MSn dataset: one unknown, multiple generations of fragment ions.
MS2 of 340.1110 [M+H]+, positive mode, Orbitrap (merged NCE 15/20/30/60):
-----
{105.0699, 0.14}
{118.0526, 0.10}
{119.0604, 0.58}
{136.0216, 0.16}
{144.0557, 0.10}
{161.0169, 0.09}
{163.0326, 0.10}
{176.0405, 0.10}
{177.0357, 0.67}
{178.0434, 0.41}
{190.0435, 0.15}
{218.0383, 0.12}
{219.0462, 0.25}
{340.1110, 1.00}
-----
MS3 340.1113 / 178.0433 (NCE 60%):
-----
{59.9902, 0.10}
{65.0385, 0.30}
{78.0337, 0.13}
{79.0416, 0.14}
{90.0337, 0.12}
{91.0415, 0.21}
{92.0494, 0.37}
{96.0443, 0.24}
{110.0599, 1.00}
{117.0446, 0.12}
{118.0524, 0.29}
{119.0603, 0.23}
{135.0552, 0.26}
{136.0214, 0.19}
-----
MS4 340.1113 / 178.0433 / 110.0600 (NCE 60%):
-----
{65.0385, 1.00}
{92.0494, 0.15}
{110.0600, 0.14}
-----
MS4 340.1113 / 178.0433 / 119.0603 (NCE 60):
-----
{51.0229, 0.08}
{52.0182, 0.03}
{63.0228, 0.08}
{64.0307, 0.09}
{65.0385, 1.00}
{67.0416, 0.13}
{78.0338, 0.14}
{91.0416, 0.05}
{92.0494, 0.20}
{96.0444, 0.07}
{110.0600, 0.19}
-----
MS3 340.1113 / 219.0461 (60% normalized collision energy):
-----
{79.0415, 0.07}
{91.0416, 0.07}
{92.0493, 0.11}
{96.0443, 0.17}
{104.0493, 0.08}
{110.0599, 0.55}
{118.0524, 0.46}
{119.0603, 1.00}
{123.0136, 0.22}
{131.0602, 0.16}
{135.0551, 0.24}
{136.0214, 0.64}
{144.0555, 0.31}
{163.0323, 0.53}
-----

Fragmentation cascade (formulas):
C18H18N3O2S+, minus C10H10O2 gives C8H8N3S+, minus CHNS gives C7H7N2+
C18H18N3O2S+, minus C8H9O gives C10H9N3OS+
Formula: C18H17N3O2S
Smiles: n1ccccc1-c1cnc(NC(=O)COc2ccc(C)cc2C)s1
